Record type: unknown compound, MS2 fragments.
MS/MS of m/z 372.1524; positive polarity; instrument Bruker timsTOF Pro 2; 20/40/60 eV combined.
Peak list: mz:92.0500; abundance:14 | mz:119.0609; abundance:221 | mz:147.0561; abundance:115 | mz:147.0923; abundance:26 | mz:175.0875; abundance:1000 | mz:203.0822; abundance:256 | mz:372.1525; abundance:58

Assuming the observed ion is [M+H]+, M is 372.1524 - 1.0073 = 371.1451 Da.
Formula: C20H19F2N3O2, +1.6 ppm, RDBE 12 (one of 82 candidates at 10 ppm).
Diagnostic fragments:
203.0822 C11H11N2O2+, loss of C9H9F2N
119.0609 C7H7N2+, loss of C13H13F2NO2
Fragment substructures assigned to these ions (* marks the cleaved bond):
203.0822 *C(=O)Cn1c(=O)n(CC)c2ccccc21
Annotation: c1(=O)n(CC)c2ccccc2n1CC(=O)N1CCc2c(F)ccc(F)c2C1, C20H19F2N3O2
